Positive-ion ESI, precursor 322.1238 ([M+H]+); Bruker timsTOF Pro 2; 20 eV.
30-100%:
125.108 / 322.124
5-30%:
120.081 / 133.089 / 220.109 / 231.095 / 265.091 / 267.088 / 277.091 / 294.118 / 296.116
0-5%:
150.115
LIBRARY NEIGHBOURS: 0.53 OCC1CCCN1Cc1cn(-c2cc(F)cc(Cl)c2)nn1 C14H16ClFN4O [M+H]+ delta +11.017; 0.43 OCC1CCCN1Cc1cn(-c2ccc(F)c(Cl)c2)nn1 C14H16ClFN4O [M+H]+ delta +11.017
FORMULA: C15H17ClFN5
FRAGMENTS: 125.108 C7H13N2+
RDBE: 9
SMILES: c1c(CN2CCC3CNCC32)nnn1-c1ccc(F)c(Cl)c1
NAME: rac-4-{[(3aR,6aR)-octahydropyrrolo[2,3-c]pyrrol-1-yl]methyl}-1-(3-chloro-4-fluorophenyl)-1H-1,2,3-triazole
